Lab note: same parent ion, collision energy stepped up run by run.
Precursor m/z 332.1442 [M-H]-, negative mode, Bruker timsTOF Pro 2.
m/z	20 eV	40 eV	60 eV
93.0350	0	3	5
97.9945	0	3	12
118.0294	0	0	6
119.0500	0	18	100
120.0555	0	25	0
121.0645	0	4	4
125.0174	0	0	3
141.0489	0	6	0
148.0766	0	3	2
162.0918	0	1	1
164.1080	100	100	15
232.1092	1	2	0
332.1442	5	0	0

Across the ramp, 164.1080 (C10H14NO-) is the base peak at the low end and 119.0500 (C8H7O-) at the high end.
FRAGMENTS: 164.1080 C10H14NO-; 119.0500 C8H7O-; 97.9945 C3H2N2S-
FORMULA: C17H23N3O2S
SMILES: CCN(C(=O)Nc1ncc(C(C)C)s1)C(C)c1cccc(O)c1
